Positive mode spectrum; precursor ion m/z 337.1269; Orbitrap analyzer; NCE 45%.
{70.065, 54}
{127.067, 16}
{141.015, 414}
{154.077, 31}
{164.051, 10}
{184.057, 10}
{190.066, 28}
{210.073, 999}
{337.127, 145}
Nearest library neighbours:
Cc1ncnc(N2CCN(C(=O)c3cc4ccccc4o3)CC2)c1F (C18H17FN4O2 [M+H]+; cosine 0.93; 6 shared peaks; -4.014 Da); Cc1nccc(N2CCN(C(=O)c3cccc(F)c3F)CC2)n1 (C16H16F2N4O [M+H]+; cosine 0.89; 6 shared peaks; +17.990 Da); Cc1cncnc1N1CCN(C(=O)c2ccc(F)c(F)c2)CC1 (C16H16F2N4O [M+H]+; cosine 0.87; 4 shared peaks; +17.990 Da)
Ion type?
[M+H]+
Formula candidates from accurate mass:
C16H15F3N4O (-0.5 ppm), C15H26Cl2N2S (+0.7 ppm), C13H16N6O5 (+4.2 ppm); 36 CHNOPSFCl formulas within 5 ppm
Molecular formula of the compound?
C16H15F3N4O
functional_groups:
amide, benzene ring, piperazine, pyrimidine, aryl fluoride
Elucidated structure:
Cc1ncnc(N2CCN(C(=O)c3c(F)cccc3F)CC2)c1F
